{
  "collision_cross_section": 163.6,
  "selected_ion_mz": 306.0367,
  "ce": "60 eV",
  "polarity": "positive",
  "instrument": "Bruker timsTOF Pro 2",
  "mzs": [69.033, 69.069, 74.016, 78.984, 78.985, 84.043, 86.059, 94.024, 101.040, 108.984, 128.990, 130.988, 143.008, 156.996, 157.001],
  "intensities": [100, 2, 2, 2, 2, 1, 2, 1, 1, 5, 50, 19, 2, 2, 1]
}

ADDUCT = [M+H]+
NEUTRAL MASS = 305.0289
PRECURSOR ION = C12H14ClFNO3S+
FRAGMENTS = 128.990 C6H3ClF+, 108.984 C6H2Cl+, 69.033 C4H5O+
FORMULA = C12H13ClFNO3S
RDBE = 6
GROUPS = amide; benzene ring; aryl fluoride; aryl chloride
SMILES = O=C(NCCS(=O)(=O)c1ccc(Cl)c(F)c1)C1CC1
